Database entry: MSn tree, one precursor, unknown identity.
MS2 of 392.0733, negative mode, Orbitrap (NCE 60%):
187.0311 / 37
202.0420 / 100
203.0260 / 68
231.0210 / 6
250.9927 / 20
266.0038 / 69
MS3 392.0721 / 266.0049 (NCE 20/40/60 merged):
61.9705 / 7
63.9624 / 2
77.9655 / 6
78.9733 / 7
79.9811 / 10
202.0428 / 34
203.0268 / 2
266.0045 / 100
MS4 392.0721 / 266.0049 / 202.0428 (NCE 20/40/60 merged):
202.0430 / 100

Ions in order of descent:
C19H19ClNO4S-, minus C7H10O2 gives C12H9ClNO2S-
ADDUCT	[M-H]-
FORMULA	C19H20ClNO4S
SMILES	O=C(O)C1(NS(=O)(=O)c2ccc(-c3ccc(Cl)cc3)cc2)CCCCC1
